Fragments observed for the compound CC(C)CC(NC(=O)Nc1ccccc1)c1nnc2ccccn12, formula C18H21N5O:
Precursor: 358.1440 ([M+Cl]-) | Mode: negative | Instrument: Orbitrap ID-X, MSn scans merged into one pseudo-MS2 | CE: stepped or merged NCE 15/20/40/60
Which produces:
LOW (≤ 5 %): 42.0096; 91.0302. MID (5–30 %): 322.1670 [C18H20N5O-]; 118.0411 [C6H4N3-]. HIGH (> 30 %): 229.1094 [C12H13N4O-]; 358.1442; 92.0506 [C6H6N-]; 172.0390; 173.0392.
